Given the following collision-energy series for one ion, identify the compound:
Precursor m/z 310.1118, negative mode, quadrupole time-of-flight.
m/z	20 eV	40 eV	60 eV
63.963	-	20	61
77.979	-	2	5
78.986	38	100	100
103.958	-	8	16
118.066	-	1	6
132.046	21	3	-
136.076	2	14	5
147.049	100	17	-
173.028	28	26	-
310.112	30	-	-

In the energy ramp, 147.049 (C6H11O2S-) starts as the base peak and 78.986 (CH3O2S-) ends as it.
{"adduct": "[M-H]-", "formula": "C15H21NO4S", "smiles": "O=C(CS(=O)(=O)C1CCCC1)Nc1ccc(CCO)cc1"}
